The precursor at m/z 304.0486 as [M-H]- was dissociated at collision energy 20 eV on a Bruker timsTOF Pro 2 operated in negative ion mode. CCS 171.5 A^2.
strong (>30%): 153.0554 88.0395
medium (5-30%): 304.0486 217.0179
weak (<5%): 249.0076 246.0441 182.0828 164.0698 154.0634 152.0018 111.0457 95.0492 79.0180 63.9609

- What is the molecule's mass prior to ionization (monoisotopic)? 305.0569
- What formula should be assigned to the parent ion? C11H14NO7S-
- Give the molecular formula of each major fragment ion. 217.0179 C8H9O5S-, 153.0554 C8H9O3-, 88.0395 C3H6NO2-
- Ion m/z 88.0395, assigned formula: C3H6NO2-
- Neutral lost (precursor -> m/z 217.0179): C3H5NO2
- Formula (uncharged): C11H15NO7S
- Double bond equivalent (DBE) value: 5
- Substructures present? carboxylic acid; ester; methoxy; sulfonamide; furan
- Proposed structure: O=S(=O)(c1c(C)oc(C)c1C(=O)OC)N(C)CC(=O)O
